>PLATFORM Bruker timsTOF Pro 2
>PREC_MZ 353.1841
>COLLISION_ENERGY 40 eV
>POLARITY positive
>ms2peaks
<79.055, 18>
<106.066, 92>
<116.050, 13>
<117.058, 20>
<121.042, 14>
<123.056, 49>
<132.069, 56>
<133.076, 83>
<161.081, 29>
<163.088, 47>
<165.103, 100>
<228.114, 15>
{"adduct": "[M+H]+", "candidate_formulas": "C17H20N8O (+2.3 ppm), C17H28F3O2P (-3.1 ppm), C9H24F4N8S (-3.6 ppm), C16H24N4O5 (+6.1 ppm); 47 CHNOPSFCl formulas within 10 ppm", "formula": "C17H20N8O", "precursor_ion": "C17H21N8O+", "fragments": "165.103 C9H13N2O+; 163.088 C9H11N2O+; 133.076 C8H9N2+; 132.069 C8H8N2+; 123.056 C6H7N2O+; 121.042 C6H5N2O+; 117.058 C8H7N+; 106.066 C7H8N+", "smiles": "c1cnc(N2CCCC2)c(OC2CCN(c3ccc4nnnn4n3)C2)c1"}
